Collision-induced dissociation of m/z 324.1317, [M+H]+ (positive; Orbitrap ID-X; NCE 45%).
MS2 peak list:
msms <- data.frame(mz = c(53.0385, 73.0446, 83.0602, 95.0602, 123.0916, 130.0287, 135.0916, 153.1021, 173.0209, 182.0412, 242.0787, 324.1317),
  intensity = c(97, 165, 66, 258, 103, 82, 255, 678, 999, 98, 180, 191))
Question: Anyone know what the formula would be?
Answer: C16H16F3N3O
Question: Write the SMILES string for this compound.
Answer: Cc1cnn(CC2CN(C(=O)c3ccccc3C(F)(F)F)C2)c1
